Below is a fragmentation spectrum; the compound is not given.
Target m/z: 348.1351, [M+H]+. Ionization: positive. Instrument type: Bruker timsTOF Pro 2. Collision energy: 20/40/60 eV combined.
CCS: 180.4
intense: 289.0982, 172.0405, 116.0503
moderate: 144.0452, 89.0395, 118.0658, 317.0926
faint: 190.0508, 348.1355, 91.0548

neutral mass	347.1270
precursor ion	C20H18N3O3+
fragments	289.0982 C18H13N2O2+, 172.0405 C10H6NO2+, 116.0503 C8H6N+
formula	C20H17N3O3
rdbe	14
groups	amide; benzene ring
smiles	CNC(=O)C1Cc2ccccc2N1C(=O)c1coc(-c2ccccc2)n1
